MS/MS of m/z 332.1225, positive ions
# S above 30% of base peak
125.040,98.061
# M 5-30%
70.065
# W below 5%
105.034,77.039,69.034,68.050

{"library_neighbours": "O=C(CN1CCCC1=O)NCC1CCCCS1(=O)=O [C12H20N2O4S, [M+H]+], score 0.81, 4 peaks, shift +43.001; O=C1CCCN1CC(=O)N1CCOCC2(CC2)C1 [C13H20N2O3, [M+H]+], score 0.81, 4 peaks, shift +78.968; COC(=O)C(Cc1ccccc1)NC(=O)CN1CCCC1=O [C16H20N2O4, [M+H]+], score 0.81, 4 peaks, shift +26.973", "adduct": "[M+H]+", "neutral_mass": "331.1144", "candidate_formulas": "C11H17F4N3O4 (-0.9 ppm), C14H16F3N3O3 (+2.6 ppm), C12H13F4N7 (-4.9 ppm); 59 CHNOPSFCl formulas within 10 ppm", "formula": "C14H16F3N3O3", "fragments": "98.061 C5H8NO+, 77.039 C6H5+, 70.065 C4H8N+", "rdbe": "7", "name": "1-{[4-(difluoromethoxy)-3-fluorophenyl]methyl}-3-[(3S)-1-methyl-5-oxopyrrolidin-3-yl]urea", "smiles": "CN1CC(NC(=O)NCc2ccc(OC(F)F)c(F)c2)CC1=O", "instrument": "Bruker timsTOF Pro 2", "collision_energy": "60 eV", "ccs": "167.5"}
